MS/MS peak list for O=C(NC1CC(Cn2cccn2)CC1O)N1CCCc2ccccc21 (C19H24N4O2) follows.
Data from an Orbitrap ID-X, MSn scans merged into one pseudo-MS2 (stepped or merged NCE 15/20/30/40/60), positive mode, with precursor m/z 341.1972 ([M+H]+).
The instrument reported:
msms = {
    69.0446: 53,
    79.0541: 50,
    95.0490: 18,
    97.0647: 9,
    106.0650: 98,
    122.0599: 14,
    132.0443: 22,
    132.0807: 10,
    134.0963: 92,
    140.0706: 8,
    147.0916: 11,
    160.0756: 11,
    190.0975: 21,
    208.1082: 100,
    323.1868: 50,
    341.1972: 10
}
